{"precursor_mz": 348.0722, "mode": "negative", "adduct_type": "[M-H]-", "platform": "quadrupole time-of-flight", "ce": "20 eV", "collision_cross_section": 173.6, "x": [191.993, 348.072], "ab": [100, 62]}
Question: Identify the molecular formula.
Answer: C14H17F2NO5S
Question: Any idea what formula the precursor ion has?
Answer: C14H16F2NO5S-
Question: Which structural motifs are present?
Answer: carboxylic acid; sulfonamide; benzene ring; aryl fluoride
Question: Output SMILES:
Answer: O=C(O)C(CNS(=O)(=O)c1ccc(F)c(F)c1)C1CCOCC1
